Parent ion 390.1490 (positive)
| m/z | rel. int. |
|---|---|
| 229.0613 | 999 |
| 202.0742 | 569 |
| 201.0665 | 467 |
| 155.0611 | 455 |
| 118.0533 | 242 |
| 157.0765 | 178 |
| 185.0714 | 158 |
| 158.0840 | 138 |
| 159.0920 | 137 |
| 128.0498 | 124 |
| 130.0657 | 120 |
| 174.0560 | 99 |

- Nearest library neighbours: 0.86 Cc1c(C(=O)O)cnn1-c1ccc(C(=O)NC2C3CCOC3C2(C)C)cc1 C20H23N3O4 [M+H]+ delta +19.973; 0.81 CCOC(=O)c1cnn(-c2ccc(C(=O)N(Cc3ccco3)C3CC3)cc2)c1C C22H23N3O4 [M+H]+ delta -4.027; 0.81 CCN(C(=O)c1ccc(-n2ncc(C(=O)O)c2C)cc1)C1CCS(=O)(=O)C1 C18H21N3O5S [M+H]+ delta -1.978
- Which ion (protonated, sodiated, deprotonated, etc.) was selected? [M+H]+
- Monoisotopic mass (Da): 389.1409
- Give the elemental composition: C19H23N3O4S
- Annotate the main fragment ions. 229.0613 C12H9N2O3+; 202.0742 C11H10N2O2+; 201.0665 C11H9N2O2+; 157.0765 C10H9N2+; 155.0611 C10H7N2+
- Tentative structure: CSC1(CNC(=O)c2ccc(-n3ncc(C(=O)O)c3C)cc2)CCOCC1
- What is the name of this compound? 5-methyl-1-[4-({[4-(methylsulfanyl)oxan-4-yl]methyl}carbamoyl)phenyl]-1H-pyrazole-4-carboxylic acid
- Instrument: Bruker timsTOF Pro 2
- Collision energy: 60 eV
- CCS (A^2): 207.8
